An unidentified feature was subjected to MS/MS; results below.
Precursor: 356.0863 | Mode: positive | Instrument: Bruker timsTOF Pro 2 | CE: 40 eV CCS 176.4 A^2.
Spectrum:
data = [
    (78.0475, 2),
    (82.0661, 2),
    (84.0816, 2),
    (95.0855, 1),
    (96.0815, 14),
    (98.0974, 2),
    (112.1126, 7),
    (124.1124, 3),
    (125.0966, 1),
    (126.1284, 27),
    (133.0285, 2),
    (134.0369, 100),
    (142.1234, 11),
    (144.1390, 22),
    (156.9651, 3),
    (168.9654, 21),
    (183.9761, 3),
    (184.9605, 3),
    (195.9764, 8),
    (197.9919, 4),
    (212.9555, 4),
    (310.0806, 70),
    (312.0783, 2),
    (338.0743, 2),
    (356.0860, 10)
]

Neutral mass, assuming [M+H]+: 356.0863 - 1.0073 = 355.0790 Da.
Elemental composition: C16H22BrNO3, +2.0 ppm, RDBE 6.
Peak-by-peak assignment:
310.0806 C15H21BrNO+, loss of formic acid (or H2O + CO) (CH2O2)
168.9654 C7H6Br+, loss of C9H17NO3
144.1390 C8H18NO+, loss of C8H5BrO2
142.1234 C8H16NO+, loss of C8H7BrO2
134.0369 C8H6O2+, loss of C8H17BrNO
126.1284 C8H16N+, loss of C8H7BrO3
96.0815 C6H10N+, loss of C10H13BrO3
Which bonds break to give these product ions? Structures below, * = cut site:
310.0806 *C(c1cccc(Br)c1)N1CCC(CO)(CCC)C1
168.9654 *C(*)c1cccc(Br)c1
144.1390 *N1CCC(CO)(CCC)C1
142.1234 *N1CCC(CO)(CCC)C1
Hence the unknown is CCCC1(CO)CCN(C(C(=O)O)c2cccc(Br)c2)C1, corresponding to C16H22BrNO3.
